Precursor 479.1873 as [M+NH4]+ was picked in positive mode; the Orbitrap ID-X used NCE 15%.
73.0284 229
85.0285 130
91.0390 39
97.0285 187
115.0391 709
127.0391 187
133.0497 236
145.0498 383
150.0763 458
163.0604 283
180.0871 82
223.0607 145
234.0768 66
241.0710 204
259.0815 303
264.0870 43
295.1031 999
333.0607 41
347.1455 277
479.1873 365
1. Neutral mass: 461.1533
2. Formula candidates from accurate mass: C19H27NO12 (+0.3 ppm), C13H28N5O11P (+2.6 ppm), C18H31ClF3N3OS2 (-3.1 ppm), C22H25FN3O5P (+4.1 ppm); 126 CHNOPSFCl formulas within 5 ppm
3. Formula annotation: C19H27NO12
4. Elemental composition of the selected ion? C19H31N2O12+
5. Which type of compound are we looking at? Organic oxygen compounds > Organooxygen compounds > Carbohydrates and carbohydrate conjugates
6. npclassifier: Shikimates and Phenylpropanoids; Phenylethanoids (C6-C2)
7. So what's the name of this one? Thalictricoside
8. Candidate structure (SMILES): O=[N+]([O-])CCc1ccc(OC2OC(COC3OCC(O)C(O)C3O)C(O)C(O)C2O)cc1
